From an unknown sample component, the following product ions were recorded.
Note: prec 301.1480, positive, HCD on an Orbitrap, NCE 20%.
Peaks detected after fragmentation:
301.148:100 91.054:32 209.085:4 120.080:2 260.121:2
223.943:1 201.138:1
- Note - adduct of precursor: [M+H]+
- Candidate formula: C16H20N4S
- Predicted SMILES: C1C2CN(c3nc(C)ns3)CC2CN1Cc1ccccc1
